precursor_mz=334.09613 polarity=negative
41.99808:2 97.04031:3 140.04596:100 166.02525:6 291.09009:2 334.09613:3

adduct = [M-H]-
candidate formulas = C16H18ClN3O3 (-0.8 ppm), C8H22ClN5O5S (+1.2 ppm), C12H22ClF3NO2P (+1.6 ppm), C9H24Cl2N5O2P (-3.2 ppm); 32 CHNOPSFCl formulas within 5 ppm
formula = C16H18ClN3O3
fragments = 166.02525 C6H4N3O3-, 140.04596 C5H6N3O2-
smiles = C(=O)(NCc1cc(=O)[nH]c(=O)[nH]1)C(CCC)c1ccc(Cl)cc1
instrument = Orbitrap ID-X
collision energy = NCE 30
